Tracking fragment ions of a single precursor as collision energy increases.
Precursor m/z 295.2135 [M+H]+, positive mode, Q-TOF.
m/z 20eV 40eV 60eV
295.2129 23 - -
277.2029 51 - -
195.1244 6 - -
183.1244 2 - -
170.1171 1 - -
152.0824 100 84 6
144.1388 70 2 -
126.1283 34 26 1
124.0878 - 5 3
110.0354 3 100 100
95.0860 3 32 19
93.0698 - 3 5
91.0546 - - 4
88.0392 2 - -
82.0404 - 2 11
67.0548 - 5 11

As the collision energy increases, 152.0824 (C7H10N3O+) gives way to 110.0354 (C4H4N3O+) as the dominant ion.
{"formula": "C15H26N4O2", "smiles": "CCCn1cc(NC(=O)N(C)CC2CCCCC2O)cn1"}
